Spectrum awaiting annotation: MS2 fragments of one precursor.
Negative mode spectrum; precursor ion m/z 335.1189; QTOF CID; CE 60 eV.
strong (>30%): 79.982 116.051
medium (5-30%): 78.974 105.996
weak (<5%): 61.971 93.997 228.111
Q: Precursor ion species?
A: [M-H]-
Q: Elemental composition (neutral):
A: C15H20N4O3S
Q: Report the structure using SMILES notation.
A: NS(=O)(=O)CCN1CCN(C(=O)c2cc3ccccc3[nH]2)CC1
